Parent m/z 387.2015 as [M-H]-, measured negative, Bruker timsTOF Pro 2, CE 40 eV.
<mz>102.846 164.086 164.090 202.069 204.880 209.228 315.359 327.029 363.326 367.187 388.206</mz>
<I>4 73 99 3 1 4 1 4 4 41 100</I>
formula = C18H27F3N4O2
groups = urea; piperidine; pyrazole; trifluoromethyl
smiles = CC(C)c1nn(C)cc1NC(=O)N1CCC(C(F)(F)F)C2(CCOCC2)C1
